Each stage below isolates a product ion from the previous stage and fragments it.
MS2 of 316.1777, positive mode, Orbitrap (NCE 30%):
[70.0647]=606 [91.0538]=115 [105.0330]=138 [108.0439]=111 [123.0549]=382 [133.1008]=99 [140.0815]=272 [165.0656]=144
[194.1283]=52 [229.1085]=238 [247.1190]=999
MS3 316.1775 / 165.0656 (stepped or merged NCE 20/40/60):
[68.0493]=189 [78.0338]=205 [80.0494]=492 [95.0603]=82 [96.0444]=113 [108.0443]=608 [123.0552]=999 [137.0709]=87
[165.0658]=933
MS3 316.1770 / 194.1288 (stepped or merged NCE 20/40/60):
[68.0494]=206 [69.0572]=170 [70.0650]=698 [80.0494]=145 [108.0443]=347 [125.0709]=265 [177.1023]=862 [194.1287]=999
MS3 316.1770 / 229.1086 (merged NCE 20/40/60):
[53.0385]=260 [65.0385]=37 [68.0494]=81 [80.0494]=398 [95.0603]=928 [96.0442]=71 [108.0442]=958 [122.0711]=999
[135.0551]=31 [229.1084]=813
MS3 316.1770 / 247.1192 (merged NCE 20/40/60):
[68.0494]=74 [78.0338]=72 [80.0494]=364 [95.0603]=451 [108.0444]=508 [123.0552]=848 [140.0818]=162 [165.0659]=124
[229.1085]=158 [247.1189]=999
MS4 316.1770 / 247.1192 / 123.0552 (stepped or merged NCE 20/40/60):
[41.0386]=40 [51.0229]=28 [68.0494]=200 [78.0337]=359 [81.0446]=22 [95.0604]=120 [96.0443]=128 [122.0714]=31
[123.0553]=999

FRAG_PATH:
C16H22N5O2+, minus C8H13N3 gives C8H9N2O2+
C16H22N5O2+, minus C6H6N2O gives C10H16N3O+
C16H22N5O2+, minus C4H9NO gives C12H13N4O+
C16H22N5O2+, minus C4H7N gives C12H15N4O2+, minus C6H8N2O gives C6H7N2O+
What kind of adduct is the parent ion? [M+H]+. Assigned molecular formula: C16H21N5O2. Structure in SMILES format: Cc1cnn(CC(=O)NCc2ccncc2OC2CCNC2)c1.
